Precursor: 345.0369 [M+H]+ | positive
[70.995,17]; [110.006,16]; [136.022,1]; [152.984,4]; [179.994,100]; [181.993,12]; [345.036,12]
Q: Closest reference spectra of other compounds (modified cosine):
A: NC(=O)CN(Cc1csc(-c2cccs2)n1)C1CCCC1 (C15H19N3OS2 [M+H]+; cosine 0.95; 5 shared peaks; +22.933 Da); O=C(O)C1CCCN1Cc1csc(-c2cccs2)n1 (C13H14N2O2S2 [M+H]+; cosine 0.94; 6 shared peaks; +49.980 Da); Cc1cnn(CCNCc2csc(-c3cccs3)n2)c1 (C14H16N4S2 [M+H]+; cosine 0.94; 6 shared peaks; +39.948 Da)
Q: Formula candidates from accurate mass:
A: C9H10ClN8O3P (-1.7 ppm), C16H12N2O3S2 (+2.0 ppm), C9H13ClF4O7 (+3.0 ppm), C19H6ClFN4 (+9.1 ppm), C21H12OS2 (-9.7 ppm); 139 CHNOPSFCl formulas within 10 ppm
Q: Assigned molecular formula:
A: C16H12N2O3S2
Q: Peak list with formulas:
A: 179.994 C8H6NS2+
Q: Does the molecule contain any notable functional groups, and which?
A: lactam; benzene ring; thiophene; thiazole
Q: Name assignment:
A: 5-{[2-(thiophen-2-yl)-1,3-thiazol-4-yl]methoxy}-3,4-dihydro-2H-1,4-benzoxazin-3-one
Q: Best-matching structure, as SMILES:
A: O=C1COc2cccc(OCc3csc(-c4cccs4)n3)c2N1
Q: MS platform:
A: Bruker timsTOF Pro 2
Q: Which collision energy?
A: stepped 20/40/60 eV
Q: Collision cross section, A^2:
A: 170.7
